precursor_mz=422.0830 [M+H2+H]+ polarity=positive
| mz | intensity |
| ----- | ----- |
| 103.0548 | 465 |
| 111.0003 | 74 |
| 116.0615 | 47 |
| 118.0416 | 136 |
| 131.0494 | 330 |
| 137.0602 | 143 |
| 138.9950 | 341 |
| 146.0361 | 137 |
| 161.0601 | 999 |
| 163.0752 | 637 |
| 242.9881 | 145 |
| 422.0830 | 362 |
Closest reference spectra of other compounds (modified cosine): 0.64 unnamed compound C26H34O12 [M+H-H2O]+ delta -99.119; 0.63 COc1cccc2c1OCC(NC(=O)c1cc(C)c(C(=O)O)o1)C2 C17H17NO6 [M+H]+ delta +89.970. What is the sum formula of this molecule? C20H18ClNO5S. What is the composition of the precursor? C20H21ClNO5S+. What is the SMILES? COc1cccc2cc(CNC(=O)C3(S(=O)(=O)c4ccc(Cl)cc4)CC3)oc12. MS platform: Bruker timsTOF Pro 2. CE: 20/40/60 eV combined. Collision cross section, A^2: 195.3.
